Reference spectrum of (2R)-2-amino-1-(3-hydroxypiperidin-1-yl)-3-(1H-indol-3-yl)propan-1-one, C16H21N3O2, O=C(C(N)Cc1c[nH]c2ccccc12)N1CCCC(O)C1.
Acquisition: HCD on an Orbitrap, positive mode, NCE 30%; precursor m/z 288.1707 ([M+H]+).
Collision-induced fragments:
+++, > 30 %:
159.092 128.071 102.091 84.081
++, 5–30 %:
271.145 243.150 170.060 157.097 132.081 130.065 100.076
+, ≤ 5 %:
139.087 56.050
